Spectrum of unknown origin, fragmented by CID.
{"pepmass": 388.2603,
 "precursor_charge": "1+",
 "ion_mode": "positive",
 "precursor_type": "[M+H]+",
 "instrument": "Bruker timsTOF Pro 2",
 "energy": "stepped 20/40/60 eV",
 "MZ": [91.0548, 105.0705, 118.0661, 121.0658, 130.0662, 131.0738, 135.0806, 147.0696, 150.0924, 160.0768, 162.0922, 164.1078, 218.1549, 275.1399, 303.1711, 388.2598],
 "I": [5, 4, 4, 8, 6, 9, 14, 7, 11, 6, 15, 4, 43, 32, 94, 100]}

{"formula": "C22H33N3O3", "name": "1-(3-hydroxyazetidin-3-yl)-N-[2-(2-methoxyphenyl)-2-(piperidin-1-yl)ethyl]cyclobutane-1-carboxamide", "smiles": "COc1ccccc1C(CNC(=O)C1(C2(O)CNC2)CCC1)N1CCCCC1"}
